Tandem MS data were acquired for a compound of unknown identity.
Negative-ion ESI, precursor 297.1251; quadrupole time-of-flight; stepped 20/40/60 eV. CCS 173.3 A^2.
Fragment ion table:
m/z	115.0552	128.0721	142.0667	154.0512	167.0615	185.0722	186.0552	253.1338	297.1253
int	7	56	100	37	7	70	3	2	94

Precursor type [M-H]-; M(neutral) = 297.1251 + 1.0073 = 298.1324 Da.
Q: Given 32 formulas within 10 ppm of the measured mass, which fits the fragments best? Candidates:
C8H20FN6O3P +1.8 ppm, 100%
C17H18N2O3 +2.1 ppm, 100%
C8H23N6O2PS -5.7 ppm, 99%
C10H15FN8O2 +7.3 ppm, 100%
Parsimony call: C17H18N2O3 (+2.1 ppm, RDBE 10) beats C10H15FN8O2, which covers the fragments equally but needs more heteroatom kinds.
How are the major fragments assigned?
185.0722 C11H9N2O-, loss of C6H8O2
167.0615 C11H7N2-, loss of C6H10O3
154.0512 C7H8NO3-, loss of C10H9N
142.0667 C10H8N-, loss of C7H9NO3
128.0721 C6H10NO2-, loss of C11H7NO
Give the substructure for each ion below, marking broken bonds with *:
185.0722 *NC(=O)c1ccc(-c2ccccc2)[nH]1
154.0512 *C(=O)NC1CCCC1C(=O)O
142.0667 *c1ccc(-c2ccccc2)[nH]1
128.0721 *NC1CCCC1C(=O)O
On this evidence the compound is rac-(1R,2S)-2-(5-phenyl-1H-pyrrole-2-amido)cyclopentane-1-carboxylic acid (C17H18N2O3), SMILES O=C(NC1CCCC1C(=O)O)c1ccc(-c2ccccc2)[nH]1.
